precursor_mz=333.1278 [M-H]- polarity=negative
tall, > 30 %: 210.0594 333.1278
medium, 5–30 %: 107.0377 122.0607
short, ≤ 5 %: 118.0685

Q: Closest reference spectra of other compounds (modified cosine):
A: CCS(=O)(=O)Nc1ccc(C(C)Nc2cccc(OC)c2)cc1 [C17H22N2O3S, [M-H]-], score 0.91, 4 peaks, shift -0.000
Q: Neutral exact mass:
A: 334.1351
Q: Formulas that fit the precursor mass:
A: C17H22N2O3S (-0.1 ppm), C16H24ClFO4 (+1.1 ppm), C17H25ClF2S (+5.1 ppm), C9H18F4N6O3 (-7.7 ppm); 62 CHNOPSFCl formulas within 10 ppm
Q: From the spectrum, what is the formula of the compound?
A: C17H22N2O3S
Q: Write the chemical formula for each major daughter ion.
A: 210.0594 C10H12NO2S-; 122.0607 C7H8NO-; 107.0377 C6H5NO-
Q: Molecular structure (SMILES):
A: CCS(=O)(=O)Nc1ccc(C(C)Nc2ccccc2OC)cc1
Q: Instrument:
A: Bruker timsTOF Pro 2
Q: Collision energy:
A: 20 eV
Q: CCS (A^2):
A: 187.9
